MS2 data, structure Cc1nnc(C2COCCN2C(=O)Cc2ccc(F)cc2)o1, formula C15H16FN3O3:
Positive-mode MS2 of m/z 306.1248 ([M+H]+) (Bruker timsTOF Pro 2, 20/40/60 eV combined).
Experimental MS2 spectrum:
strong (>30%): 86.0599 [C4H8NO+] 109.0450 [C7H6F+]
medium (5-30%): 85.0399 [C3H5N2O+] 170.0935
weak (<5%): 83.0296
Ion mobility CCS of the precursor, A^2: 166.1
